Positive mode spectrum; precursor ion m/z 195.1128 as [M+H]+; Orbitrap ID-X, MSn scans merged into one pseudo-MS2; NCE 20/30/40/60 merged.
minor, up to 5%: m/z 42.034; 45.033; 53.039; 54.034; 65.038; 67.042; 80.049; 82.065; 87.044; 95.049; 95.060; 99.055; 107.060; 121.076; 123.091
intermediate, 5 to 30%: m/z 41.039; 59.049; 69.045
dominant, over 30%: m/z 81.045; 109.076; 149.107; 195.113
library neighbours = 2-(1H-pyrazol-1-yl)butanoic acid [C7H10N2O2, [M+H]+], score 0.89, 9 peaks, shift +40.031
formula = C10H14N2O2
fragments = 149.107 C9H13N2+; 109.076 C6H9N2+; 81.045 C4H5N2+; 69.045 C3H5N2+; 59.049 C3H7O+
groups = carboxylic acid; pyrazole
smiles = CC(C)(C(=O)O)n1ccc(C2CC2)n1
